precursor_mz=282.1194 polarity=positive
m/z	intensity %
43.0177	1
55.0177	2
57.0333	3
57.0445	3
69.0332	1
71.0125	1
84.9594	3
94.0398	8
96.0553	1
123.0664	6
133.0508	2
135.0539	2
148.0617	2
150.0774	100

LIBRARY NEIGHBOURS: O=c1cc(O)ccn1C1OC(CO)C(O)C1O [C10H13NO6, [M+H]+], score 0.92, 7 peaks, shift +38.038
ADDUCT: [M+H]+
FORMULA: C11H15N5O4
FRAGMENTS: 150.0774 C6H8N5+
CLASS: Purine nucleosides
SMILES: CNc1ncnc2c1ncn2C1OC(CO)C(O)C1O
NAME: N6-Methyladenosine
INSTRUMENT: Orbitrap ID-X
COLLISION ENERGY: NCE 60
